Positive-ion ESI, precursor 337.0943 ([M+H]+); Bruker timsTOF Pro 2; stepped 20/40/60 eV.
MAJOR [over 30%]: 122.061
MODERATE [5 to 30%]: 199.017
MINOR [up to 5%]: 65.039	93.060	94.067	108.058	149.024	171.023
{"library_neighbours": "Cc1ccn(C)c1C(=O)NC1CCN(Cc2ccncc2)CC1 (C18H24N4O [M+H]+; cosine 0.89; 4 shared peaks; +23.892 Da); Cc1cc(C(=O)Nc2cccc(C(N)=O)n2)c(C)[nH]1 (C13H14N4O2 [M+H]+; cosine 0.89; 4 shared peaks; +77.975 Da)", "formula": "C16H17ClN2O4", "fragments": "122.061 C7H8NO+", "smiles": "COc1ccc(C(NC(=O)c2ccc(C)n2C)C(=O)O)cc1Cl"}
